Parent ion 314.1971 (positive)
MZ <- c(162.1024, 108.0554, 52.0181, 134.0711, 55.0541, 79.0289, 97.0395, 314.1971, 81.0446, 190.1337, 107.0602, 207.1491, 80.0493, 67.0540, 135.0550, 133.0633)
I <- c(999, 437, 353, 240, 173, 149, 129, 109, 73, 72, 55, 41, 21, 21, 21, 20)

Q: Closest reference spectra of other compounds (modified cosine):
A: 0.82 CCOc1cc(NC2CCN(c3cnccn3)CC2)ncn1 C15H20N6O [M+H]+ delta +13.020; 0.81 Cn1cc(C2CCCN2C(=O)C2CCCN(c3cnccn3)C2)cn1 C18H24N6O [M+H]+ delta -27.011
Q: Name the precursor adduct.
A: [M+H]+
Q: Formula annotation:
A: C17H23N5O
Q: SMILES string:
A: C(C)(C)(C)c1ccc(OCC2CCN(c3cnccn3)C2)nn1
Q: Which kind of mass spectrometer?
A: Orbitrap ID-X, MSn scans merged into one pseudo-MS2
Q: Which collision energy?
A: merged NCE 20/30/40/60
